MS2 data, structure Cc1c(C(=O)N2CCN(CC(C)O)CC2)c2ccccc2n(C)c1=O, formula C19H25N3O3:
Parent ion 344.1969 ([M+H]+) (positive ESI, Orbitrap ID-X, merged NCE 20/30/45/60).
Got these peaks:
**short, ≤ 5 %** 103.0542	127.1230	301.1553
**medium, 5–30 %** 115.0543	200.0708
**tall, > 30 %** 144.0809	172.0759	344.1970
